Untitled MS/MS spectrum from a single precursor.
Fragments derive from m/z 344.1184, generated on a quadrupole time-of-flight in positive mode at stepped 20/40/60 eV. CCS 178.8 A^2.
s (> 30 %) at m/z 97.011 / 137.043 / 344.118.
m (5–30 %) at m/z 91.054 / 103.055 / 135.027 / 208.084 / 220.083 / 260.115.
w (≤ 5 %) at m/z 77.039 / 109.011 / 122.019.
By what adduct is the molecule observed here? [M+H]+
Formula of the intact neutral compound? C16H17N5O2S
Compound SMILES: c12cnn(CC(=O)OC)c1ncnc2N1CCCC1c1ccsc1
Which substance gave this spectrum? methyl 2-{4-[2-(thiophen-3-yl)pyrrolidin-1-yl]-1H-pyrazolo[3,4-d]pyrimidin-1-yl}acetate
